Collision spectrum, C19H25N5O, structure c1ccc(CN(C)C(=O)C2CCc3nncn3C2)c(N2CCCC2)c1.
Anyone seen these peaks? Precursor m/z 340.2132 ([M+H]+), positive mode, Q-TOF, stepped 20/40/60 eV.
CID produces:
strong (>30%): 160.1125 340.2138
medium (5-30%): 91.0544 118.0653
weak (<5%): 117.0577 130.0649 150.0665 158.0968
